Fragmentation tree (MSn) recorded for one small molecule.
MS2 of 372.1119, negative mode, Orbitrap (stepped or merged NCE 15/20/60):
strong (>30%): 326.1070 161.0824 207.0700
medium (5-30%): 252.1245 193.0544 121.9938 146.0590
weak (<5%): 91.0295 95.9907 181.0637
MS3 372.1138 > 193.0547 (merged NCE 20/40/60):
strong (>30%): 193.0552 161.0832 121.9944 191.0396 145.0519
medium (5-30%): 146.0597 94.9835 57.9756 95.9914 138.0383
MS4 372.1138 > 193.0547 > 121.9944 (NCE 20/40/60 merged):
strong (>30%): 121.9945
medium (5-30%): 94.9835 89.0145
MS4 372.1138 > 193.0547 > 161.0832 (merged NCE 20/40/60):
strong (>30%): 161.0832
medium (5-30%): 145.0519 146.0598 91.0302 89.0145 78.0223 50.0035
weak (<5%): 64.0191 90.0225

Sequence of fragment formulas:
C17H18N5O3S- -(C9H9NO3)-> C8H9N4S- -(S)-> C8H9N4-
Q: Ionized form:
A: [M+HCOO]-
Q: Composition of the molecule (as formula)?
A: C16H17N5OS
Q: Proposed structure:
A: CC(C)c1nnc2ccc(SCC(=O)Nc3ccccc3)nn12
